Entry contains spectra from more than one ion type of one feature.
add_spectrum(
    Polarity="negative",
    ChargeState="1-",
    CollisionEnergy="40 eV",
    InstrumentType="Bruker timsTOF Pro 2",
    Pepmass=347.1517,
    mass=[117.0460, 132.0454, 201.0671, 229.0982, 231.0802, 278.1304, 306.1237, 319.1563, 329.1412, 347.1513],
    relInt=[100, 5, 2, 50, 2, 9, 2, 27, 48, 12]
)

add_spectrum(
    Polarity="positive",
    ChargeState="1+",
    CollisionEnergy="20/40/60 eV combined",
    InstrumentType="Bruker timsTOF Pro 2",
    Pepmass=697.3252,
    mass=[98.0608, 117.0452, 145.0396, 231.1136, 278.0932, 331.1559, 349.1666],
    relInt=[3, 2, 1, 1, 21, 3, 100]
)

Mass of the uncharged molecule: 348.1590 from 347.1517 as [M-H]-; 348.1590 from 697.3252 as [2M+H]+.
- Assigned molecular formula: C20H20N4O2
- What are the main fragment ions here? from the [2M+H]+ precursor, 349.1666 C20H21N4O2+, 331.1559 C20H19N4O+, 278.0932 C16H12N3O2+, 98.0608 C5H8NO+
- Please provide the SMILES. Cc1nc(C(=O)Nc2cccc(C(=O)N3CCCC3)c2C)ccc1C#N
